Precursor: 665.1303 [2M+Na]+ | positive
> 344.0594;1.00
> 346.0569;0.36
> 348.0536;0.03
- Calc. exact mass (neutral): 321.0703
- Top-ranked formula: C15H16ClN3OS
- What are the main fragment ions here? 344.0594 C15H16ClN3NaOS+
- Which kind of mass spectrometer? Bruker timsTOF Pro 2
- Energy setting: stepped 20/40/60 eV
- Collision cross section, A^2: 254.6
